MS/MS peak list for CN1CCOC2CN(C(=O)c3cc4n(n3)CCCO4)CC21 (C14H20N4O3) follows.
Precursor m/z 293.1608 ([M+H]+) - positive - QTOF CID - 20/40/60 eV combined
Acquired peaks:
126.0924 <0.02> [C7H12NO+], 151.0509 <0.22> [C7H7N2O2+], 164.0446 <0.03> [C7H6N3O2+], 218.0929 <0.10> [C11H12N3O2+], 293.1611 <1.00> [C14H21N4O3+]
